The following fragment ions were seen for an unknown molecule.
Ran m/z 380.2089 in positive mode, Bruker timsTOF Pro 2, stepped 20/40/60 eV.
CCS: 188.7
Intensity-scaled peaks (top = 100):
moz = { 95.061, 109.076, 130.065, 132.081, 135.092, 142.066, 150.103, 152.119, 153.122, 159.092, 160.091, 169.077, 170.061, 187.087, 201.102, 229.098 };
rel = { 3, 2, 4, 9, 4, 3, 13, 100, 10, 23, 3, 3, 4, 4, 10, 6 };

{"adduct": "[M+H]+", "fragments": "201.102 C12H13N2O+; 159.092 C10H11N2+; 152.119 C8H14N3+; 150.103 C8H12N3+; 132.081 C9H10N+", "formula": "C21H25N5O2", "smiles": "CC(=O)NC(Cc1c[nH]c2ccccc12)C(=O)N1CCC(c2ccn[nH]2)CC1"}
